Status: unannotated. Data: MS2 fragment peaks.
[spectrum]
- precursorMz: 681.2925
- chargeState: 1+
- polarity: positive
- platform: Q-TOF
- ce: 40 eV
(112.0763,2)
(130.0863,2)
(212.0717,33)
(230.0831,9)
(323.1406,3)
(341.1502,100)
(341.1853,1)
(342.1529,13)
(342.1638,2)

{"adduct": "[2M+H]+", "formula": "C19H20N2O4", "smiles": "Cc1[nH]c(=O)c(C(=O)N2CCCC(C(=O)O)C2)cc1-c1ccccc1"}
